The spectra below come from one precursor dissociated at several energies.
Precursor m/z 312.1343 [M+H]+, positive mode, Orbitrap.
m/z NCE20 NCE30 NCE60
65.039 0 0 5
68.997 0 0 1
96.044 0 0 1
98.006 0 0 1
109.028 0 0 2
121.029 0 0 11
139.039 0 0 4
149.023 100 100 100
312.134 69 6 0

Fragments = 149.023 C8H5O3+, 121.029 C7H5O2+
Formula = C17H17N3O3
Smiles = O=C(c1ccc2c(c1)OCO2)N1CCC(Nc2cccnc2)C1
